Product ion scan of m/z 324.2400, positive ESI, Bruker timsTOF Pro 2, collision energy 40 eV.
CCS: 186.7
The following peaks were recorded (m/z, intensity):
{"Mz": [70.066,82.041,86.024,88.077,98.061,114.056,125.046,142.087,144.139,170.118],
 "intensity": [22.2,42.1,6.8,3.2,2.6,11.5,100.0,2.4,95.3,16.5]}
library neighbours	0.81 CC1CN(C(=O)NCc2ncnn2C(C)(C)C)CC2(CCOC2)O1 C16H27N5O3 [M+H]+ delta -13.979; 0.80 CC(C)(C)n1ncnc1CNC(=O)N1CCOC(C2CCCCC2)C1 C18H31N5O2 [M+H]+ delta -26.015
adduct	[M+H]+
candidate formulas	C16H29N5O2 (+1.9 ppm), C14H34N3O3P (-3.3 ppm), C15H33NO6 (+6.0 ppm); 9 CHNOPSFCl formulas within 10 ppm
formula	C16H29N5O2
name	N-[(1-tert-butyl-1H-1,2,4-triazol-5-yl)methyl]-3-(2-methylpropoxy)pyrrolidine-1-carboxamide
smiles	CC(C)COC1CCN(C(=O)NCc2ncnn2C(C)(C)C)C1
